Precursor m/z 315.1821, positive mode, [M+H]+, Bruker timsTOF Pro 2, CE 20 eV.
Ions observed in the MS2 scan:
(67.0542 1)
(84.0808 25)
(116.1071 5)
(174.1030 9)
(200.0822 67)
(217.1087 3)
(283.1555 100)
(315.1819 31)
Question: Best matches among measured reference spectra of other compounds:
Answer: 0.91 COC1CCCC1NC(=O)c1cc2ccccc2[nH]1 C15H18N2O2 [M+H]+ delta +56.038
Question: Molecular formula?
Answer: C17H22N4O2
Question: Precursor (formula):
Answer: C17H23N4O2+
Question: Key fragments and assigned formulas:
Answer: 283.1555 C16H19N4O+, 200.0822 C11H10N3O+, 174.1030 C10H12N3+, 116.1071 C6H14NO+, 84.0808 C5H10N+
Question: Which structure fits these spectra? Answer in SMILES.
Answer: COC1(CNC(=O)Nc2cc(C)n(-c3ccccc3)n2)CCC1
